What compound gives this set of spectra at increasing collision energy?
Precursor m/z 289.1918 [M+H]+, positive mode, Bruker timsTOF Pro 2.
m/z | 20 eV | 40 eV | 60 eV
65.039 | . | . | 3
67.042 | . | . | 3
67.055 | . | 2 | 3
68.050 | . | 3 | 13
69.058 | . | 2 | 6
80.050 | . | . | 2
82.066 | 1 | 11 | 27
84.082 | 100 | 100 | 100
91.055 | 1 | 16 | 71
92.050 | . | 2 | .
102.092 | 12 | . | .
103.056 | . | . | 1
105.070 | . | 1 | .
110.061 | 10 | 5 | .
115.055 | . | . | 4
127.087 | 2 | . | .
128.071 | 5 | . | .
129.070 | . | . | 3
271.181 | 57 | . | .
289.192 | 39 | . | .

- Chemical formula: C17H24N2O2
- Give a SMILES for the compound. C1(c2ccccc2)CC(CNC(=O)N2CCC(C)(O)C2)C1
